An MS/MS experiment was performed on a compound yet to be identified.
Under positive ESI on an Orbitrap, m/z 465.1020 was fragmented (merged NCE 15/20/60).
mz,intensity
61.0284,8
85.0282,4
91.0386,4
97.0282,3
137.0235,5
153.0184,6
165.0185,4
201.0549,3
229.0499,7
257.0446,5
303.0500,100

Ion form [M+H]+; neutral M computed as 465.1020 - 1.0073 = 464.0947.
Neutral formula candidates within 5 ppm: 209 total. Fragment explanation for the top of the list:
C21H19F2N2O6P -0.3 ppm, 97%
C20H15F3N4O6 +0.8 ppm, 97%
C21H20O12 -1.6 ppm, 97%
Tied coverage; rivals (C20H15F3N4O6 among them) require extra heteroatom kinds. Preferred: C21H20O12, -1.6 ppm, RDBE 12.
Given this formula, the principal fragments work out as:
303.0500 C15H11O7+, loss of an anhydrohexose (C6H10O5)
257.0446 C14H9O5+, loss of C7H12O7
153.0184 C7H5O4+, loss of C14H16O8; flavonoid A-ring RDA ion (1,3A+)
91.0386 C3H7O3+, loss of C18H14O9
61.0284 C2H5O2+, loss of C19H16O10
Class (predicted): Phenylpropanoids and polyketides > Flavonoids > Flavonoid glycosides
Correct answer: O=c1c(OC2OC(CO)C(O)C(O)C2O)c(-c2ccc(O)c(O)c2)oc2cc(O)cc(O)c12 with formula C21H20O12
